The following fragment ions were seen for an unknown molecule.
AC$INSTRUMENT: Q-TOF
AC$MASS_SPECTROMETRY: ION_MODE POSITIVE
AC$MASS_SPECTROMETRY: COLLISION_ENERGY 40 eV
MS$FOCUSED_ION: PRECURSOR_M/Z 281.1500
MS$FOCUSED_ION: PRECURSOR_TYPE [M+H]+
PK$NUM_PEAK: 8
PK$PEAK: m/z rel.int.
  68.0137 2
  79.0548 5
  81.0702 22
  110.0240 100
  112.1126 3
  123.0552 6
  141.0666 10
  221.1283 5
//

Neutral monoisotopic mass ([M+H]+): 281.1500 - 1.0073 = 280.1427 Da
18 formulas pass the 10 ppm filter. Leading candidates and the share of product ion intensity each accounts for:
C14H20N2O4 +1.5 ppm, 100%
C15H16N6 -3.3 ppm, 23%
C8H21N6O3P +5.2 ppm, 34%
C12H17FN6O -7.4 ppm, 28%
Assigned: C14H20N2O4; ppm error +1.5; rings + double bonds 6.
Explained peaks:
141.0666 C6H9N2O2+, loss of C8H12O2
123.0552 C6H7N2O+, loss of C8H14O3
110.0240 C5H4NO2+, loss of C9H17NO2
81.0702 C6H9+, loss of C8H12N2O4
79.0548 C6H7+, loss of C8H14N2O4
For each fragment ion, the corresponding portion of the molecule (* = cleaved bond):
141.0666 *N(C)C(=O)c1ncoc1C
110.0240 *C(=O)c1ncoc1C
81.0702 *C1(*)CCCCC1
79.0548 *C1(*)CCCCC1
Compound: methyl 1-(N-methyl-5-methyl-1,3-oxazole-4-amido)cyclohexane-1-carboxylate. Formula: C14H20N2O4. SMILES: COC(=O)C1(N(C)C(=O)c2ncoc2C)CCCCC1.
